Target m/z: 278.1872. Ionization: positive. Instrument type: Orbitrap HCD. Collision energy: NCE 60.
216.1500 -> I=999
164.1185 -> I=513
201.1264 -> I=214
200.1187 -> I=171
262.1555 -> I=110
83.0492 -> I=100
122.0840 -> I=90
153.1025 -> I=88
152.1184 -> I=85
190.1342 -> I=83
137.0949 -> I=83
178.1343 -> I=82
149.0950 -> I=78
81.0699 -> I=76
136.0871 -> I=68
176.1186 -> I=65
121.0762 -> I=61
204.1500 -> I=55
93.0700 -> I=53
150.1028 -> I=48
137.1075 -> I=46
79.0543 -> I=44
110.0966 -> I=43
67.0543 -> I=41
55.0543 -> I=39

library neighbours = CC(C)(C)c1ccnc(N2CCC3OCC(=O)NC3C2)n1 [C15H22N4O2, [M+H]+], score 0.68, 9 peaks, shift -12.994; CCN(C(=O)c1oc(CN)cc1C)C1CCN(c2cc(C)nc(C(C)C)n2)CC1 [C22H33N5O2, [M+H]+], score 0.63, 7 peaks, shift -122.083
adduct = [M+H]+
formula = C15H23N3O2
groups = carboxylic acid, piperidine, pyrimidine
name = 2-{1-[4-methyl-6-(propan-2-yl)pyrimidin-2-yl]piperidin-4-yl}acetic acid
smiles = N1(c2nc(C)cc(C(C)C)n2)CCC(CC(=O)O)CC1
